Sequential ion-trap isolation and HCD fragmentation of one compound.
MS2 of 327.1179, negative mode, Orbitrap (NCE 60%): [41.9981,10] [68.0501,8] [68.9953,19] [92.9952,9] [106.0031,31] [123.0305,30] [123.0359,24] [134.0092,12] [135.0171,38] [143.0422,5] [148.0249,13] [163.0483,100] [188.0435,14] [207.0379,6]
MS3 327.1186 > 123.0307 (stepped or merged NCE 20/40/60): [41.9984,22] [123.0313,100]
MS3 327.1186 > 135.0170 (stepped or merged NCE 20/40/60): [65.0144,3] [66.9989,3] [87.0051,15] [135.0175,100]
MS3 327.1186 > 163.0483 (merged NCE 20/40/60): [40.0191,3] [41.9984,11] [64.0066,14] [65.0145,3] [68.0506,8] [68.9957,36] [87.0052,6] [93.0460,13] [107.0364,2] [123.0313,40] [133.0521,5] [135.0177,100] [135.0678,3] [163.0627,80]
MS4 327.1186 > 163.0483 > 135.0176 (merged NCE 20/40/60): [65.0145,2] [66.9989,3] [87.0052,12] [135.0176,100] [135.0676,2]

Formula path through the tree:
C13H14F3N6O- -(C9H11F3N2)-> C4H3N4O-
C13H14F3N6O- -(C9H12N4O)-> C4H2F3N2-
C13H14F3N6O- -(C7H8N4O)-> C6H6F3N2- -(C2H4)-> C4H2F3N2-
Selected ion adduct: [M-H]-. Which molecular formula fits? C13H15F3N6O. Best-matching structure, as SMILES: CCn1cc(C(=O)Nc2nnc(C)n2C2CC2)c(C(F)(F)F)n1.
